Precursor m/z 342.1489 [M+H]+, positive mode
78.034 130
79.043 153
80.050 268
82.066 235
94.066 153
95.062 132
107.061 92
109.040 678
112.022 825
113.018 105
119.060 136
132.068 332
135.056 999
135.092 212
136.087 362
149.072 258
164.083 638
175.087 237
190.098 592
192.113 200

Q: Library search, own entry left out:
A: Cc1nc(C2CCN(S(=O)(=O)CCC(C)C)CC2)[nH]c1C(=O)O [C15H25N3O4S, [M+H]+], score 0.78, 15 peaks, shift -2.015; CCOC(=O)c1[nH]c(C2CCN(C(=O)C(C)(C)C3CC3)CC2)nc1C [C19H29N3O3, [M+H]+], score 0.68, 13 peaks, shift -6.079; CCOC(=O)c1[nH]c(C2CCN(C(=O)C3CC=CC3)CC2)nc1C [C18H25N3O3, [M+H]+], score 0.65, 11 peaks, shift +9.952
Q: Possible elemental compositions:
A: C15H23N3O4S (+2.0 ppm), C14H25ClFNO5 (+3.2 ppm), C13H22F3N3O2S (+9.2 ppm); 54 CHNOPSFCl formulas within 10 ppm
Q: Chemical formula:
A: C15H23N3O4S
Q: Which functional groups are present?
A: carboxylic acid, sulfonamide, piperidine, imidazole
Q: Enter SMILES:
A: Cc1nc(C2CCN(S(=O)(=O)CC3CCC3)CC2)[nH]c1C(=O)O
Q: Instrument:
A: Bruker timsTOF Pro 2
Q: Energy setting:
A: 60 eV
Q: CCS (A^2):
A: 179.0
